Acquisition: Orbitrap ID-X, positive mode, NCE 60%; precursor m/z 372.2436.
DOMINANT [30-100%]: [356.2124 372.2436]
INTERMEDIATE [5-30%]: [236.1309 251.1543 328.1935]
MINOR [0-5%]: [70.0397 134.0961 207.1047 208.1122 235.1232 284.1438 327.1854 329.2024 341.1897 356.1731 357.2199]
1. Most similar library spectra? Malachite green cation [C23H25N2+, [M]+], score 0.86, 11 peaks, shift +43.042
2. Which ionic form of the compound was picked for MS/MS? [M]+
3. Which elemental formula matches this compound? C25H30N3+
4. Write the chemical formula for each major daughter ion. 357.2199 C24H27N3+; 356.2124 C24H26N3+; 328.1935 C23H24N2+; 251.1543 C17H19N2+; 236.1309 C16H16N2+; 235.1232 C16H15N2+; 134.0961 C9H12N+
5. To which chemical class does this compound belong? Diphenylmethanes
6. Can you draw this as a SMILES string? CN(C)c1ccc(C(=C2C=CC(=[N+](C)C)C=C2)c2ccc(N(C)C)cc2)cc1
7. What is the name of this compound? Gentian violet cation
